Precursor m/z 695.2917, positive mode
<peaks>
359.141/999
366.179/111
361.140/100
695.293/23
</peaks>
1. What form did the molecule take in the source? [2M+Na]+
2. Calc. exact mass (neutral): 336.1508
3. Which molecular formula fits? C17H24N2O3S
4. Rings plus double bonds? 7
5. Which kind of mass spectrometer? Bruker timsTOF Pro 2
6. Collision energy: 20 eV
7. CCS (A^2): 261.4
